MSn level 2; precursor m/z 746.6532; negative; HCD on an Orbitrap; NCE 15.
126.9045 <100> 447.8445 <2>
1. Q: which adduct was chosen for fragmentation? [M-H]-
2. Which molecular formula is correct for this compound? C14H8I4O4
3. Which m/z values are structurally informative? 126.9045 = iodide
4. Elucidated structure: O=C(O)Cc1cc(I)c(Oc2cc(I)c(O)c(I)c2)c(I)c1
5. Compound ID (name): Tetrac
